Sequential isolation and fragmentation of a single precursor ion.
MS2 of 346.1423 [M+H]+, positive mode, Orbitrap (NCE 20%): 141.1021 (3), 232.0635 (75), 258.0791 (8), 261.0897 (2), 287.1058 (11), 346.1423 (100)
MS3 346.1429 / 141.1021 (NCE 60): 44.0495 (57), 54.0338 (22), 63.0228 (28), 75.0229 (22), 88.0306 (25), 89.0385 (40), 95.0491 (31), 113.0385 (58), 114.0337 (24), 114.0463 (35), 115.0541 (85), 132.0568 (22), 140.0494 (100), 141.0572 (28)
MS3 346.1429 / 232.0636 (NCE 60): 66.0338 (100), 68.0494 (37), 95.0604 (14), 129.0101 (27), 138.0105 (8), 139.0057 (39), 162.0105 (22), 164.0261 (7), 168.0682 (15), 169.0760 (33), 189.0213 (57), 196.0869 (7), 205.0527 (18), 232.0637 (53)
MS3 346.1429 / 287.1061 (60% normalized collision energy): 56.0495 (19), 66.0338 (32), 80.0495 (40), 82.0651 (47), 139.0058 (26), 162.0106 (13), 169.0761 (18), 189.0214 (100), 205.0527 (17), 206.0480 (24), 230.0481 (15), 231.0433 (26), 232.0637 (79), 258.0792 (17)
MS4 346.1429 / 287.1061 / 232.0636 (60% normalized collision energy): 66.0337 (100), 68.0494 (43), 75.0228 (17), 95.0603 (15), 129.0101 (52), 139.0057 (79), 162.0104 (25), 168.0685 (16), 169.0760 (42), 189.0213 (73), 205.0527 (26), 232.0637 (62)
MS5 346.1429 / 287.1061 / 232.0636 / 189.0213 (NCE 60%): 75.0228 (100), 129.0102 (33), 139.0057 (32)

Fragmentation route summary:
C17H21ClN5O+, minus C10H8ClN3 gives C7H13N2O+
C17H21ClN5O+, minus C5H10N2O gives C12H11ClN3+
C17H21ClN5O+, minus C2H5NO gives C15H16ClN4+, minus C3H5N gives C12H11ClN3+, minus C2H5N gives C10H6ClN2+
Q: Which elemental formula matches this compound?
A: C17H20ClN5O
Q: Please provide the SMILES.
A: CNC(=O)CN1CCN(c2ccc(-c3ccccc3Cl)nn2)CC1
